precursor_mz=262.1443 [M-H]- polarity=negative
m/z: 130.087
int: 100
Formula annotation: C15H21NO3. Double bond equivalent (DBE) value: 6. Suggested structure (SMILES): Cc1ccccc1CC(=O)NC(C(=O)O)C(C)(C)C. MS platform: Bruker timsTOF Pro 2. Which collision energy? 60 eV. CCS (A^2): 167.1.
